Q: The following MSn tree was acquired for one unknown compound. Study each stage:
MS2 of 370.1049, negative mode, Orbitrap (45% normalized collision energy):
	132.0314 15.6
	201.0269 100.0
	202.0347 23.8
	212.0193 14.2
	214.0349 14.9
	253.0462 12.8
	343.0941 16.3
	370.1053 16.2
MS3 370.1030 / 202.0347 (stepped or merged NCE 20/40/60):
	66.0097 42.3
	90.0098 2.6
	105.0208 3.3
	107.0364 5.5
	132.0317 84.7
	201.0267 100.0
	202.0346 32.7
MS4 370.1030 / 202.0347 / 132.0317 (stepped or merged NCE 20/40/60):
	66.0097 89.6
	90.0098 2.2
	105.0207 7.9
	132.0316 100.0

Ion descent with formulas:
C17H11F3N7-, minus C11H8N2 gives C6H3F3N5-, minus CHF3 gives C5H2N5-
{"adduct": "[M-H]-", "formula": "C17H12F3N7", "smiles": "FC(F)(F)c1nc(N2Cc3cnn(-c4ccccc4)c3C2)c2[nH]cnc2n1"}
